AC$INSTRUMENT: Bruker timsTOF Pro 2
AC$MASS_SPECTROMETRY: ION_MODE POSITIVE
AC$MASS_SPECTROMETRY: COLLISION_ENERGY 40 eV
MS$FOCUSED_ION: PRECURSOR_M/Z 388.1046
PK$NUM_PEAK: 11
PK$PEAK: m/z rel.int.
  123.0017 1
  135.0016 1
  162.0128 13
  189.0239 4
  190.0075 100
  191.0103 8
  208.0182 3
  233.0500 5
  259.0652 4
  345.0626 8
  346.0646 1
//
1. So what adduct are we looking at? [M+H]+
2. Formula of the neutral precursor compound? C18H15F2N5OS
3. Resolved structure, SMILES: O=C(c1csc(-c2cnccn2)n1)N1CCN(c2cc(F)ccc2F)CC1
